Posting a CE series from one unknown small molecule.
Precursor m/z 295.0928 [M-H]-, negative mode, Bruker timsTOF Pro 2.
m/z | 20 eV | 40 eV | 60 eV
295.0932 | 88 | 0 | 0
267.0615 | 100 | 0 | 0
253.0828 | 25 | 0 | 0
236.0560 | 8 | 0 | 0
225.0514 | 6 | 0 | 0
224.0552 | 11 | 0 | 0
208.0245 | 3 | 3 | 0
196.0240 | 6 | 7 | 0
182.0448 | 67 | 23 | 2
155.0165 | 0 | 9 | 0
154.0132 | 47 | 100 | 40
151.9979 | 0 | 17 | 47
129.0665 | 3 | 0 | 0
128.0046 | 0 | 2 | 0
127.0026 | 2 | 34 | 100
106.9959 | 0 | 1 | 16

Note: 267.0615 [C12H12FN2O2S-] is the top peak at low CE, replaced by 127.0026 [C6H4FS-] once the energy is high.
Elemental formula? C14H17FN2O2S
Structure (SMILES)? O=C(C)NCCC(=O)NC1CCSc2c(F)cccc21
What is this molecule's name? 3-acetamido-N-(8-fluoro-3,4-dihydro-2H-1-benzothiopyran-4-yl)propanamide
